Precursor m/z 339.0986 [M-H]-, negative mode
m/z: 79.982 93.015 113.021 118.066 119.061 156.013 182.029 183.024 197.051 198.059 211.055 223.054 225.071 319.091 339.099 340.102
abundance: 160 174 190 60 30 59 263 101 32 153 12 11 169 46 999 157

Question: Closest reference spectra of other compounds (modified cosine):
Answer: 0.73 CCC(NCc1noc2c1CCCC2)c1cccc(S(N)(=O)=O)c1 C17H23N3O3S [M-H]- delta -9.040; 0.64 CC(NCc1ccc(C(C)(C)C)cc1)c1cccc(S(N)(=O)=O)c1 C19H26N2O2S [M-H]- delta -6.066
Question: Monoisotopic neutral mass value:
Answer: 340.1057
Question: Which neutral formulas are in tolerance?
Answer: C7H20F3N6O2PS (+0.2 ppm), C16H18F2N2O2S (+0.5 ppm), C13H16F4N2O4 (+3.7 ppm); 87 CHNOPSFCl formulas within 10 ppm
Question: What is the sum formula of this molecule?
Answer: C16H18F2N2O2S
Question: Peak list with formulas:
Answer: 198.059 C9H12NO2S-; 182.029 C8H8NO2S-; 156.013 C6H6NO2S-; 113.021 C6H3F2-; 79.982 H2NO2S-
Question: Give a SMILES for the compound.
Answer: CCC(NCc1cc(F)ccc1F)c1cccc(S(N)(=O)=O)c1
Question: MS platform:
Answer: Bruker timsTOF Pro 2
Question: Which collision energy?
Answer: 20/40/60 eV combined
Question: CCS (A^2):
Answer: 180.9
